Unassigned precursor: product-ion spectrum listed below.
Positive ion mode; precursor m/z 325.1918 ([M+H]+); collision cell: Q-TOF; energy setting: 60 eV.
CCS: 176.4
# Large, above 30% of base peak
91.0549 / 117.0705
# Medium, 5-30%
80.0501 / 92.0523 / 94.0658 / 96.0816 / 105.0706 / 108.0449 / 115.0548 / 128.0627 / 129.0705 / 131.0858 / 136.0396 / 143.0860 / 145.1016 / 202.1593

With [M+H]+ as the ion type, we get M = 325.1918 - 1.0073 = 324.1845.
Mass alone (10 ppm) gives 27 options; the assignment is C20H24N2O2, error +2.3 ppm, RDBE 10.
With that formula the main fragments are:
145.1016 C11H13+, loss of C9H12N2O2
117.0705 C9H9+, loss of C11H16N2O2
105.0706 C8H9+, loss of C12H16N2O2
96.0816 C6H10N+, loss of C14H15NO2
91.0549 C7H7+, loss of C13H18N2O2; benzyl/tropylium
Likely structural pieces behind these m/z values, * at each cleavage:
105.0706 *CCc1ccccc1
91.0549 *Cc1ccccc1
Result: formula C20H24N2O2, SMILES CC1(CCc2ccccc2)CCN(Cc2ncccc2C(=O)O)C1
The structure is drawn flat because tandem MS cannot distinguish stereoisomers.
